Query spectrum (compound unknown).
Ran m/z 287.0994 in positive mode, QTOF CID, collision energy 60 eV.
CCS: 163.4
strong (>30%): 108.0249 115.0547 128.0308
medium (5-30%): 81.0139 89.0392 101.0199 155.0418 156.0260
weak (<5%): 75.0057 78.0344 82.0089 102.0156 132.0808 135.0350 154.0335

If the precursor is [M+H]+, then M = 287.0994 - 1.0073 = 286.0921 Da.
40 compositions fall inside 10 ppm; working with C16H12F2N2O (+1.2 ppm; RDBE 11).
Annotated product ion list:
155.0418 C7H5F2N2+, loss of C9H8O
135.0350 C7H4FN2+, loss of C9H9FO
132.0808 C9H10N+, loss of C7H3F2NO
128.0308 C6H4F2N+, loss of C10H9NO
115.0547 C9H7+, loss of C7H6F2N2O
108.0249 C6H3FN+, loss of C10H10FNO
Structural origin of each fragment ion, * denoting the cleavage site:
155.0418 *Nc1c(F)cc(C#N)cc1F
132.0808 *NC1c2ccccc2CC1*
128.0308 *Nc1c(F)cc(*)cc1F
115.0547 *C1Cc2ccccc2C1*
Pretty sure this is N#Cc1cc(F)c(NC2c3ccccc3CC2O)c(F)c1 - formula checks out as C16H12F2N2O.
